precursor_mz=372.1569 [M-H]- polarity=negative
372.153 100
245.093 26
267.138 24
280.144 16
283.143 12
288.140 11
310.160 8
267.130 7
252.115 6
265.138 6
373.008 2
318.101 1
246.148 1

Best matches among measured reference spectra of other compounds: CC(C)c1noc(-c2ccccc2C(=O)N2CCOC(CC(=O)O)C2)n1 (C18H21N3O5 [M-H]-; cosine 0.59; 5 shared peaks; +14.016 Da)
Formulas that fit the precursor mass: C19H23N3O5 (+1.1 ppm), C14H24ClN7O3 (+3.4 ppm), C12H28FN5O3S2 (+6.5 ppm), C12H23F4N7S (-8.0 ppm); 77 CHNOPSFCl formulas within 10 ppm
What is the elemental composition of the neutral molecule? C19H23N3O5
Fragment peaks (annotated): 310.160 C18H20N3O2-; 288.140 C15H18N3O3-; 252.115 C15H14N3O-
Structural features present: carboxylic acid, amide, benzene ring, morpholine
SMILES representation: CC(C)(C)c1noc(-c2ccccc2C(=O)N2CCOC(CC(=O)O)C2)n1
Instrument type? Bruker timsTOF Pro 2
CE: 20 eV
CCS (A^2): 201.3
